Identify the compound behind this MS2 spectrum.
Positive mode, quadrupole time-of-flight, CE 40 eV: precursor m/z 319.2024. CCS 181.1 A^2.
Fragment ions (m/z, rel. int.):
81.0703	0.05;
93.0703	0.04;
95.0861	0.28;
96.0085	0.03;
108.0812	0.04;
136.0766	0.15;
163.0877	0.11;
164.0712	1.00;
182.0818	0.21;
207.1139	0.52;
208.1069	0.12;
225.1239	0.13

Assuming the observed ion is [M+H]+, M is 319.2024 - 1.0073 = 318.1951 Da.
Candidates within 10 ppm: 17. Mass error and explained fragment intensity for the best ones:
C11H26N8OS +0.3 ppm, 91%
C18H26N2O3 +2.5 ppm, 96%
C16H31O4P -2.7 ppm, 42%
C17H31ClO3 -3.3 ppm, 36%
C13H27ClN6O +5.1 ppm, 86%
Most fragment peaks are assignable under C18H26N2O3, so it is kept (+2.5 ppm, RDBE 7).
Main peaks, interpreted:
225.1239 C11H17N2O3+, loss of C7H10
207.1139 C11H15N2O2+, loss of C7H12O
164.0712 C9H10NO2+, loss of C9H17NO
163.0877 C9H11N2O+, loss of C9H16O2
136.0766 C8H10NO+, loss of C10H17NO2
108.0812 C7H10N+, loss of C11H17NO3
95.0861 C7H11+, loss of C11H16N2O3
93.0703 C7H9+, loss of C11H18N2O3
81.0703 C6H9+, loss of C12H18N2O3
Substructures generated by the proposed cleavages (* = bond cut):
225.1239 *OCCN(*)C(=O)c1coc(C2CCCC2)n1
164.0712 *C(=O)c1coc(C2CCCC2)n1
136.0766 *c1coc(C2CCCC2)n1
95.0861 *CC1(*)CCCCC1
We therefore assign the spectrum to O=C(c1coc(C2CCCC2)n1)N1CCOC2(CCCCC2)C1, a compound of formula C18H26N2O3.
